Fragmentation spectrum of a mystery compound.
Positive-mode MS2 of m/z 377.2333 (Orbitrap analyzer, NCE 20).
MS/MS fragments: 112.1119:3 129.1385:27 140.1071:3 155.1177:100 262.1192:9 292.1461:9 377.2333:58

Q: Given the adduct [M+H]+, what is the neutral mass? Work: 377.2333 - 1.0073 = 376.2260 Da.
There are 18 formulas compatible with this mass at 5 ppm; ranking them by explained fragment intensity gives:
C13H26F2N10O +0.3 ppm, 88%
C23H28N4O -0.8 ppm, 88%
C15H32N6O3S +1.0 ppm, 88%
C20H29FN4O2 -3.8 ppm, 88%
Same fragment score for C20H29FN4O2 and C23H28N4O; reported formula C20H29FN4O2 (error -3.8 ppm, RDBE 8).
Diagnostic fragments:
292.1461 C15H19FN3O2+, loss of piperidine (C5H11N)
155.1177 C8H15N2O+, loss of C12H15FN2O
129.1385 C7H17N2+, loss of C13H13FN2O2
Substructures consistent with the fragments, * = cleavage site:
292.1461 *CCNC(=O)NC1CCN(C(=O)c2ccccc2F)CC1
155.1177 *C(=O)NCCN1CCCCC1
129.1385 *NCCN1CCCCC1
Everything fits O=C(NCCN1CCCCC1)NC1CCN(C(=O)c2ccccc2F)CC1, a C20H29FN4O2 molecule.
